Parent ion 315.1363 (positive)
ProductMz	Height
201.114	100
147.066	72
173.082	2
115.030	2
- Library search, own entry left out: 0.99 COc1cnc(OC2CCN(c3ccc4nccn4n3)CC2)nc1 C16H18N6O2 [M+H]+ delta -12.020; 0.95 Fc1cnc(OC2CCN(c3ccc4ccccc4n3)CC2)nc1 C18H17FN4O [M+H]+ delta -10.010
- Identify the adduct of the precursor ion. [M+H]+
- How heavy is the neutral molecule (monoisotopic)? 314.1291
- Which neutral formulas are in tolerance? C15H15FN6O (-0.4 ppm), C9H23ClN6O2S (-0.5 ppm), C13H24ClFO5 (-1.9 ppm), C13H25F2O2PS (+3.0 ppm); 26 CHNOPSFCl formulas within 5 ppm
- Which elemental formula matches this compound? C15H15FN6O
- Predicted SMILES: Fc1cnc(OC2CCN(c3nccn4nccc34)CC2)nc1
- Instrument: Orbitrap ID-X
- Which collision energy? 30% (normalized)
